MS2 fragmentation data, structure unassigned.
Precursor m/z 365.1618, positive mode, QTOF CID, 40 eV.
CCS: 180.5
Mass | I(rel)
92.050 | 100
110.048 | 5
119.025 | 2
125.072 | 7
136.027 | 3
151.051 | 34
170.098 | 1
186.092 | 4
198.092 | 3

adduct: [M+H]+
formula: C20H20N4O3
name: 3-(6-methoxypyridin-3-yl)-1-({4-[(pyridin-3-yl)methoxy]phenyl}methyl)urea
smiles: COc1ccc(NC(=O)NCc2ccc(OCc3cccnc3)cc2)cn1
